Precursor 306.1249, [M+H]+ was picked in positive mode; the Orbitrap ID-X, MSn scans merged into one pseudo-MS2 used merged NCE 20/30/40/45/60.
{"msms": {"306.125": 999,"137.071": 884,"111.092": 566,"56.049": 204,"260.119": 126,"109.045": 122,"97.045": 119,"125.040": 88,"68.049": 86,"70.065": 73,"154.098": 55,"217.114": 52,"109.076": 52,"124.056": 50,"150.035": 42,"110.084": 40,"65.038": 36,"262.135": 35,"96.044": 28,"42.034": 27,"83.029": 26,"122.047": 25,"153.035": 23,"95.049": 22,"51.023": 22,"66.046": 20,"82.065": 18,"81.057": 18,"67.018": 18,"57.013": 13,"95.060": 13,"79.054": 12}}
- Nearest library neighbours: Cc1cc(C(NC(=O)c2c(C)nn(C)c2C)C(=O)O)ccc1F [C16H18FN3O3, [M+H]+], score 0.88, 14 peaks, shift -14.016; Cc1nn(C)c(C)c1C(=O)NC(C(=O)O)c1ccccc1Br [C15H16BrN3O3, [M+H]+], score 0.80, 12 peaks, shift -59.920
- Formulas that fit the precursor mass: C15H16FN3O3 (+0.2 ppm), C7H18ClF2N7O2 (-0.8 ppm), C11H15N9S (+1.7 ppm), C17H20ClNO2 (-2.1 ppm); 19 CHNOPSFCl formulas within 5 ppm
- Molecular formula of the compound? C15H16FN3O3
- Assigned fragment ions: 260.119 C14H15FN3O+, 154.098 C7H12N3O+, 137.071 C7H9N2O+, 125.040 C7H6FO+, 111.092 C6H11N2+, 109.076 C6H9N2+, 109.045 C7H6F+, 97.045 C6H6F+
- Signature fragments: 109.045 = fluorobenzyl
- Proposed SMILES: c1(C)nn(C)c(C)c1C(=O)NC(C(=O)O)c1ccccc1F
